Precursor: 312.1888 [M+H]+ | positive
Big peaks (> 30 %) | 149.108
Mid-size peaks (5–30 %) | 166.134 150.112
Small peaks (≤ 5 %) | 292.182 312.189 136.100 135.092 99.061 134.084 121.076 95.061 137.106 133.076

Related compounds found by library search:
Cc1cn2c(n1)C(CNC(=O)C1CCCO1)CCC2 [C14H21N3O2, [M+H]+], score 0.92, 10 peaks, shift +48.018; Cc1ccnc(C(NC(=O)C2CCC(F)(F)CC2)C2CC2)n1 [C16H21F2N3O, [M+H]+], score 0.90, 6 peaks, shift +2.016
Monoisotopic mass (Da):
311.1809
What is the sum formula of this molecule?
C16H23F2N3O
Major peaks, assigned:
292.182 C16H23FN3O+; 166.134 C9H16N3+; 149.108 C9H13N2+; 136.100 C8H12N2+; 135.092 C8H11N2+
Which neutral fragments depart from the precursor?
FH (hydrogen fluoride) to 292.182
Proposed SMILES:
Cc1cn2c(n1)C(CNC(=O)C1CCCC(F)(F)C1)CCC2
Instrument:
Bruker timsTOF Pro 2
Which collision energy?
40 eV
Collision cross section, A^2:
172.9
